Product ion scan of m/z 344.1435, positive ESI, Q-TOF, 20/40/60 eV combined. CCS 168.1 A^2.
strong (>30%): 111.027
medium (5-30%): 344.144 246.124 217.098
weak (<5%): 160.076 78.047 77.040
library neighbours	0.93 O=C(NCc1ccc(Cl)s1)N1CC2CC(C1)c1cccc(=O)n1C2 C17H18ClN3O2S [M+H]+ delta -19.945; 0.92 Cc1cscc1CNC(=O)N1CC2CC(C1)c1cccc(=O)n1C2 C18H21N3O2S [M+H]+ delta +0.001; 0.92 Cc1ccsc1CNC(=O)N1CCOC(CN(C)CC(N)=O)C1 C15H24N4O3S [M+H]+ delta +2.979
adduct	[M+H]+
formula	C18H21N3O2S
fragments	246.124 C13H16N3O2+; 217.098 C12H13N2O2+; 160.076 C10H10NO+; 111.027 C6H7S+
smiles	Cc1csc(CNC(=O)N2CC3CC(C2)c2cccc(=O)n2C3)c1
